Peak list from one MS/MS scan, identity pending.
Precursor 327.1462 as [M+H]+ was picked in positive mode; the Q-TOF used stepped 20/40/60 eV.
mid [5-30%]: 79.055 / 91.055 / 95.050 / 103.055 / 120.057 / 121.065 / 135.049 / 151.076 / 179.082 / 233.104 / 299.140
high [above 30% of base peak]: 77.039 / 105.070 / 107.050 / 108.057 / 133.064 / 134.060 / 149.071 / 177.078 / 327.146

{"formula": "C17H18N4O3", "smiles": "COc1cccc(-c2nnn(CC(O)COc3ccccc3)n2)c1"}
